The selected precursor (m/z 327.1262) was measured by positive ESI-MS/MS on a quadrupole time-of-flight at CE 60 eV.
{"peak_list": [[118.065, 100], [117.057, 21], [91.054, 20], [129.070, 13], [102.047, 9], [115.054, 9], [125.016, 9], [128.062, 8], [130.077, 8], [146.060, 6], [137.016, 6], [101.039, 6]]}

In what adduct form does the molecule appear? [M+H]+. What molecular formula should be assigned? C19H19ClN2O. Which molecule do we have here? N-{[1-(3-chlorophenyl)cyclopropyl]methyl}-2-(pyridin-3-yl)cyclopropane-1-carboxamide. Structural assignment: c1ccc(C2(CNC(=O)C3CC3c3cccnc3)CC2)cc1Cl.
